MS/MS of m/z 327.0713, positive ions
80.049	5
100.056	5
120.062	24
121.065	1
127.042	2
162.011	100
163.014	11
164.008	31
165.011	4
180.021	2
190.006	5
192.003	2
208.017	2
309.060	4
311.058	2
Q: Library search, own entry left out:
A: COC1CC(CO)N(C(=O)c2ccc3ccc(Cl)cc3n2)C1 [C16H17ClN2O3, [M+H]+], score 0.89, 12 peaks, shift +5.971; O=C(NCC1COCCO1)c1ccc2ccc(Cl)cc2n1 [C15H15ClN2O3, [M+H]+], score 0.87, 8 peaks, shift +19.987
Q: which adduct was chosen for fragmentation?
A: [M+H]+
Q: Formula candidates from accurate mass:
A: C10H19ClN4O2S2 (+0.7 ppm), C15H13ClF2N2O2 (+2.0 ppm), C11H6F4N8 (-3.5 ppm), C16H8F2N4O2 (+7.6 ppm), C12H13F3O7 (+8.2 ppm); 93 CHNOPSFCl formulas within 10 ppm
Q: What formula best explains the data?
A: C15H13ClF2N2O2
Q: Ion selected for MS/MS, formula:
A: C15H14ClF2N2O2+
Q: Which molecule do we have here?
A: [1-(7-chloroquinoline-2-carbonyl)-4,4-difluoropyrrolidin-2-yl]methanol
Q: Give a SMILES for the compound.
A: O=C(c1ccc2ccc(Cl)cc2n1)N1CC(F)(F)CC1CO
Q: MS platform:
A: Bruker timsTOF Pro 2
Q: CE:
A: 40 eV
Q: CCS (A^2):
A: 170.1
